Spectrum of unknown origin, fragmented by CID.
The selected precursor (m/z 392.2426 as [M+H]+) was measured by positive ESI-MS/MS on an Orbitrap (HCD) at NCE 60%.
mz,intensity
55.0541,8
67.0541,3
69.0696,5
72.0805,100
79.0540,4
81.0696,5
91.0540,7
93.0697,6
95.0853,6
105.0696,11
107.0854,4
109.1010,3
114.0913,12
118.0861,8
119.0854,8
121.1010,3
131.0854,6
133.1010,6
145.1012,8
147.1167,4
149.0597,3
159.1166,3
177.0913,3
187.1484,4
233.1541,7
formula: C22H33NO5
smiles: CC(=O)NC(C(=O)OC1CCC(C)(C)C2CC=C3C(=O)OCC3C12C)C(C)C
name: Berkedrimane A
